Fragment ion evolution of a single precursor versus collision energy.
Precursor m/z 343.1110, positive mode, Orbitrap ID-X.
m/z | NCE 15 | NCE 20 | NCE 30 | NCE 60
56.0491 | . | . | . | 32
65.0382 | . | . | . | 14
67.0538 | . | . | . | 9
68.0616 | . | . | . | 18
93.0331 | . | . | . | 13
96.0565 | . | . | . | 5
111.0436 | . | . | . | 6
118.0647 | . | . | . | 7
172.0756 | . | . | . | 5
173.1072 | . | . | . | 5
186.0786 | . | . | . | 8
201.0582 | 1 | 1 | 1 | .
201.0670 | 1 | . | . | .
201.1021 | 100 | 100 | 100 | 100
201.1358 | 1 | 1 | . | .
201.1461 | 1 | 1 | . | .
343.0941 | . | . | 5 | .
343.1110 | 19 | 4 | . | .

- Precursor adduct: [M+H]+
- Main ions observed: 201.1021 C12H13N2O+
- Molecular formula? C18H18N2O3S
- Please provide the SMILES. c1cccc(-n2c(=O)c(CS(=O)(=O)c3ccccc3)c(C)n2C)c1
